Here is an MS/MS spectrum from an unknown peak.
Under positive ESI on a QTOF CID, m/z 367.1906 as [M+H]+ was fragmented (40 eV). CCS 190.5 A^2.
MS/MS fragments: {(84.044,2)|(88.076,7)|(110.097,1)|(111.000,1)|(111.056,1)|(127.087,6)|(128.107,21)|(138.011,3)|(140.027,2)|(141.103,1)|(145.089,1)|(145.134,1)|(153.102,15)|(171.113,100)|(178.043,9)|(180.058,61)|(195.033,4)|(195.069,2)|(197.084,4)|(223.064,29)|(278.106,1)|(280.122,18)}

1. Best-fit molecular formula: C18H27ClN4O2
2. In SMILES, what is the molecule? c1cc(N2CCC(NC(=O)NCC(C)N3CCOCC3)C2)ccc1Cl
3. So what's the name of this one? 3-[1-(4-chlorophenyl)pyrrolidin-3-yl]-1-[2-(morpholin-4-yl)propyl]urea
